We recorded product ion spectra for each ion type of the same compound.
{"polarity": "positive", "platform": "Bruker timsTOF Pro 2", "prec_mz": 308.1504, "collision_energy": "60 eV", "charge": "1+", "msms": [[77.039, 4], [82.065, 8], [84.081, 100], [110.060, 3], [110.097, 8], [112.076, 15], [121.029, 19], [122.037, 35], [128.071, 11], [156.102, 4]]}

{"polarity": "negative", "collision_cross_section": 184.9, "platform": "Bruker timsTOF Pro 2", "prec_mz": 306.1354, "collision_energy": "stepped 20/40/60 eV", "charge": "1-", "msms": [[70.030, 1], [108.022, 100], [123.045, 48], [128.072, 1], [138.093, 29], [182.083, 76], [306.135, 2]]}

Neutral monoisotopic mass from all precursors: 307.1431 from 308.1504 as [M+H]+; 307.1427 from 306.1354 as [M-H]-.
{"formula": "C16H21NO5", "fragments": "from the [M+H]+ precursor, 128.071 C6H10NO2+; 122.037 C7H6O2+; 121.029 C7H5O2+; 112.076 C6H10NO+; 84.081 C5H10N+", "smiles": "COc1ccccc1OCCC(=O)N1CCCC(C(=O)O)C1", "name": "1-[3-(2-methoxyphenoxy)propanoyl]piperidine-3-carboxylic acid"}
